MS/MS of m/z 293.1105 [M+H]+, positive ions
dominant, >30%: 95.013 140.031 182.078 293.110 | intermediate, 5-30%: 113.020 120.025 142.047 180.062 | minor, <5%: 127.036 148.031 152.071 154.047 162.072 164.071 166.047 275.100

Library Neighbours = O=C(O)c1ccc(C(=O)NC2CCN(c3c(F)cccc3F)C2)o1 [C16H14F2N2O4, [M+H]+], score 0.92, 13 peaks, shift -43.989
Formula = C15H14F2N2O2
Smiles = O=C(NC1CCN(c2ccc(F)cc2F)C1)c1ccco1
Instrument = Bruker timsTOF Pro 2
Collision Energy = 20/40/60 eV combined
Ccs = 161.1
